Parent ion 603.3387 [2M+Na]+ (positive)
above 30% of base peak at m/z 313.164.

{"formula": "C15H22N4O2", "fragments": "313.164 C15H22N4NaO2+", "instrument": "Bruker timsTOF Pro 2", "collision_energy": "40 eV", "ccs": "234.6"}
